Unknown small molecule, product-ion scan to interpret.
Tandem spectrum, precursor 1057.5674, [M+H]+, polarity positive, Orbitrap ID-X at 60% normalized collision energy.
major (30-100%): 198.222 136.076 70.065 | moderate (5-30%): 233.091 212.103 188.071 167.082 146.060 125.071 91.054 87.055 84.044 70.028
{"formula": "C49H76N12O14", "smiles": "CC(C)CCCCCCCCCC1CC(=O)NC(CC(N)=O)C(=O)NC(Cc2ccc(O)cc2)C(=O)NC(CC(N)=O)C(=O)NC(CCC(N)=O)C(=O)N2CCCC2C(=O)NC(CC(N)=O)C(=O)NC(CO)C(=O)N1", "name": "Iturin A4"}
